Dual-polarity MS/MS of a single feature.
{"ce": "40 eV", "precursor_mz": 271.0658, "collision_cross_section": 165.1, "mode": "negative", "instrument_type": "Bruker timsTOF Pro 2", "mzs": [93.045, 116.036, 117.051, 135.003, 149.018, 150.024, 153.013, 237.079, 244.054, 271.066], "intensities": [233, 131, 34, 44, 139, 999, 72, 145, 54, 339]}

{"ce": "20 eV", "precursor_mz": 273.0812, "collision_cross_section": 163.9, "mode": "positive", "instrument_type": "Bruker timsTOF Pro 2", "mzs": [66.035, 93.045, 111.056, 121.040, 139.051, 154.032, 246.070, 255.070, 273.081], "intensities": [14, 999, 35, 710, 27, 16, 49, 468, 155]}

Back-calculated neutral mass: 272.0731 from 271.0658 as [M-H]-, 272.0739 from 273.0812 as [M+H]+.
1. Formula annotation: C13H12N4OS
2. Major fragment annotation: from the [M+H]+ precursor, 255.070 C13H11N4S+; 246.070 C12H12N3OS+; 121.040 C6H5N2O+; 93.045 C5H5N2+
3. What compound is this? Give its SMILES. Cc1cnc(C(=O)Nc2sc(C)c(C)c2C#N)cn1
